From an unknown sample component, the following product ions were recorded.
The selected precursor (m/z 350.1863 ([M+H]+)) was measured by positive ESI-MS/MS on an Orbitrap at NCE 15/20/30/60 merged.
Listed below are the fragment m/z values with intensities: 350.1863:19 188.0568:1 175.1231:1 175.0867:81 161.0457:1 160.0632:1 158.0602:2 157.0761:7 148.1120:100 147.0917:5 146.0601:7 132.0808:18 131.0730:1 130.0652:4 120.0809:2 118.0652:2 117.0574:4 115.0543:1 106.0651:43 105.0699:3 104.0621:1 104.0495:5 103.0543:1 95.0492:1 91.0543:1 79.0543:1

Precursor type [M+H]+; M(neutral) = 350.1863 - 1.0073 = 349.1790 Da.
Accurate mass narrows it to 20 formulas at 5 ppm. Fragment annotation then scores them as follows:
C21H23N3O2 0.0 ppm, 99%
C18H24FN3O3 -3.3 ppm, 99%
C14H20FN9O +4.4 ppm, 100%
Fragment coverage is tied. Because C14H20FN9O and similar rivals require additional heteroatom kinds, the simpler C21H23N3O2 is chosen (0.0 ppm; RDBE 12).
My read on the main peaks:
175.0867 C10H11N2O+, loss of C11H13NO
157.0761 C10H9N2+, loss of C11H15NO2
148.1120 C10H14N+, loss of C11H10N2O2
132.0808 C9H10N+, loss of C12H14N2O2
106.0651 C7H8N+, loss of C14H16N2O2
Fragmentation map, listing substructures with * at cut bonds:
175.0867 *CNc1ccc2c(c1)C(=O)NCC2
148.1120 *N1c2ccccc2CCC1C
132.0808 *C1CCc2ccccc2N1*
With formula C21H23N3O2, the structure that explains the spectrum is CC1CCc2ccccc2N1C(=O)CNc1ccc2c(c1)C(=O)NCC2.
